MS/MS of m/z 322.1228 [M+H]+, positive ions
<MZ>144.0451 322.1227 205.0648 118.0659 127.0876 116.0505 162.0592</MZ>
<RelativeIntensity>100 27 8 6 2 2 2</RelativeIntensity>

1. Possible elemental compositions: C7H21ClFN7O2S (+1.6 ppm), C10H14F3N7O2 (-1.8 ppm), C15H19N3O3S (+2.5 ppm), C12H18ClF2N5O (-4.0 ppm), C9H19ClF3N5O2 (-7.5 ppm); 52 CHNOPSFCl formulas within 10 ppm
2. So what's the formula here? C15H19N3O3S
3. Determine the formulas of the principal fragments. 144.0451 C9H6NO+, 118.0659 C8H8N+
4. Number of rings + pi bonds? 8
5. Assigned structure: [nH]1ccc2cccc(C(=O)NCC3CCCN3S(C)(=O)=O)c12
6. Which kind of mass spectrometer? Bruker timsTOF Pro 2
7. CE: 20 eV
8. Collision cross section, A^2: 171.1
